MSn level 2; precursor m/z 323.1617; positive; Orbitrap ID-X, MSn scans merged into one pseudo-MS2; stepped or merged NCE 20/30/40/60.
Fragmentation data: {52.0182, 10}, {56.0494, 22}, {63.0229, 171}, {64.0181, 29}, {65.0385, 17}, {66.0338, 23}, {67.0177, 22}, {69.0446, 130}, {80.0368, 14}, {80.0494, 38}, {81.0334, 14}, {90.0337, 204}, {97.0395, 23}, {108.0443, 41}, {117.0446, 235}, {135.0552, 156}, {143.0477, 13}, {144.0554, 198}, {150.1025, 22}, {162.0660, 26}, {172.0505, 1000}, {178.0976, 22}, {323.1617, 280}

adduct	[M+H]+
neutral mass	322.1542
precursor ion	C17H19N6O+
fragments	172.0505 C9H6N3O+, 144.0554 C8H6N3+, 135.0552 C7H7N2O+, 117.0446 C7H5N2+, 108.0443 C6H6NO+, 90.0337 C6H4N+, 69.0446 C3H5N2+, 63.0229 C5H3+
formula	C17H18N6O
rdbe	12
groups	amide, pyridine, piperidine, pyrazole
smiles	C1CCN(C(=O)c2ccc(-n3cccn3)nc2)CC1c1ccn[nH]1
